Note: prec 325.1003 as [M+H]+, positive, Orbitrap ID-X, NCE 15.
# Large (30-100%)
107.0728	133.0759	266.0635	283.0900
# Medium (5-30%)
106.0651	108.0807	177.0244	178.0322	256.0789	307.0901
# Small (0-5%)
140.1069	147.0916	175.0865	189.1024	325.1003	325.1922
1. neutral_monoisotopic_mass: 324.0932
2. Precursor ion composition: C18H17N2O2S+
3. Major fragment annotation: 307.0901 C18H15N2OS+; 283.0900 C16H15N2OS+; 266.0635 C16H12NOS+; 133.0759 C8H9N2+; 107.0728 C7H9N+
4. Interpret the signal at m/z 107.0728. C7H9N+
5. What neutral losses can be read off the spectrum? H2O (water) to 307.0901; C2H2O (ketene) to 283.0900
6. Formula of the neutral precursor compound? C18H16N2O2S
7. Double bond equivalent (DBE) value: 12
8. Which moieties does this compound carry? ester, aniline nitrogen, benzene ring, thiophene
9. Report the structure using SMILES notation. CC(=O)Oc1c(C=NN(C)c2ccccc2)sc2ccccc12
